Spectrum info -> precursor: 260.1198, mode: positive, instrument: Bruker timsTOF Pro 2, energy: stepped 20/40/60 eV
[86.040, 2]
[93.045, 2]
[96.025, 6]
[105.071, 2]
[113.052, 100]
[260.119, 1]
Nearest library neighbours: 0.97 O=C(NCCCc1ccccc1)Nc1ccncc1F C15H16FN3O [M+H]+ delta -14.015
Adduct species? [M+H]+
Proposed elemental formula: C14H14FN3O
Label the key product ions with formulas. 113.052 C5H6FN2+, 96.025 C5H3FN+
State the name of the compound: 3-(3-fluoropyridin-4-yl)-1-[(1S)-1-phenylethyl]urea
Structure, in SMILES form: CC(NC(=O)Nc1ccncc1F)c1ccccc1
